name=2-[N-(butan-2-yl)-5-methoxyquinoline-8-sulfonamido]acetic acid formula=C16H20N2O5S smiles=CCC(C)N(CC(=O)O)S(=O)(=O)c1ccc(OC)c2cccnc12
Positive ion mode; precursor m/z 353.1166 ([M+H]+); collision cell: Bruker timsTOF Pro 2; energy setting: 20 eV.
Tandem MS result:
#Ion m/z, Relative
174.055, 3
206.027, 3
222.023, 15
240.033, 14
251.048, 3
297.054, 100
299.053, 7
307.111, 3
353.117, 59
